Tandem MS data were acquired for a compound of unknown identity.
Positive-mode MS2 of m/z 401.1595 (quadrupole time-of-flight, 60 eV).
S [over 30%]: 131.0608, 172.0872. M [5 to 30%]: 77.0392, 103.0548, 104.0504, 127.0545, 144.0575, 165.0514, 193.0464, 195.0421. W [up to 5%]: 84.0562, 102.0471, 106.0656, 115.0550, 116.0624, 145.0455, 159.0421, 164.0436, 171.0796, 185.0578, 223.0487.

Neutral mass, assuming [M+H]+: 401.1595 - 1.0073 = 400.1522 Da.
Of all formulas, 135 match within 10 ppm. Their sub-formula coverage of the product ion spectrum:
C18H20F4N4O2 0.0 ppm, 100%
C16H17FN10O2 +0.6 ppm, 100%
C17H21N8O2P -0.7 ppm, 100%
C21H19F3N4O +2.8 ppm, 100%
Peak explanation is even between C21H19F3N4O and C18H20F4N4O2. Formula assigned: C21H19F3N4O (+2.8 ppm, RDBE 13).
Formulas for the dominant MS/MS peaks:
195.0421 C11H6F3+, loss of C10H14N4O
193.0464 C11H7F2O+, loss of C10H13FN4
172.0872 C10H10N3+, loss of C11H10F3NO
165.0514 C10H7F2+, loss of C11H13FN4O
127.0545 C10H7+, loss of C11H13F3N4O
106.0656 C7H8N+, loss of C14H12F3N3O
Fragmentation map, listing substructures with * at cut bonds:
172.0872 *C(c1ccccc1)c1n[nH]c(C)n1
106.0656 *NC(*)c1ccccc1
Our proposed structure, Cc1nc(C(NC(=O)C2CC2c2ccc(C(F)(F)F)cc2)c2ccccc2)n[nH]1, matches the formula C21H19F3N4O.
